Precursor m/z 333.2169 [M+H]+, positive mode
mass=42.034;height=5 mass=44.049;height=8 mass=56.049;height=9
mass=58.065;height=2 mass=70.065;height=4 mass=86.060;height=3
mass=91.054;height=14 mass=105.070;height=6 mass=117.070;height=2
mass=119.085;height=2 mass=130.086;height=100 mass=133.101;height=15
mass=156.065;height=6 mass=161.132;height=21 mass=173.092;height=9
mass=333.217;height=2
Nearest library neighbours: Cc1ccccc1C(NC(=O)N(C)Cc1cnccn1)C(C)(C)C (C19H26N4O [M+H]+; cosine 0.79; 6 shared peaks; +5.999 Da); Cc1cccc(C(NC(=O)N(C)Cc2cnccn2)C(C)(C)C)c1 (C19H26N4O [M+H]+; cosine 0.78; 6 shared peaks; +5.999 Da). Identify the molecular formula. C19H28N2O3. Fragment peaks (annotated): 161.132 C12H17+, 133.101 C10H13+, 130.086 C6H12NO2+. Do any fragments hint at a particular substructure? 91.054 = benzyl/tropylium. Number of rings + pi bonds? 7. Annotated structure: CCC(NC(=O)N1CC2COCC(C1)O2)c1ccc(C(C)C)cc1. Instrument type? Orbitrap ID-X, MSn scans merged into one pseudo-MS2. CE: stepped or merged NCE 20/30/40/60.
